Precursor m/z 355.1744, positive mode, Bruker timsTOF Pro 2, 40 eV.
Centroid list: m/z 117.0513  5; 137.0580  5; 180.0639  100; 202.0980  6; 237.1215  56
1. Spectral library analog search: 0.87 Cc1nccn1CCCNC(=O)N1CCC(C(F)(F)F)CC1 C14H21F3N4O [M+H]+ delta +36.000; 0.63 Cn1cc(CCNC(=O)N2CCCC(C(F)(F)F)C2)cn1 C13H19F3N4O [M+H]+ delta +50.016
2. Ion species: [M+H]+
3. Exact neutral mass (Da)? 354.1667
4. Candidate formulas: C17H21F3N4O (+1.1 ppm), C14H23ClN8O (-3.4 ppm), C13H28FN4O2PS (+4.7 ppm), C16H29Cl2FN2O (+8.5 ppm); 53 CHNOPSFCl formulas within 10 ppm
5. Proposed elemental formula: C17H21F3N4O
6. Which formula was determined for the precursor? C17H22F3N4O+
7. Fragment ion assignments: 237.1215 C10H16F3N2O+; 202.0980 C11H12N3O+; 180.0639 C7H9F3NO+; 137.0580 C6H8F3+; 117.0513 C6H7F2+
8. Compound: N-[3-(1H-1,3-benzodiazol-1-yl)propyl]-3-(trifluoromethyl)piperidine-1-carboxamide
9. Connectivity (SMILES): O=C(NCCCn1cnc2ccccc21)N1CCCC(C(F)(F)F)C1
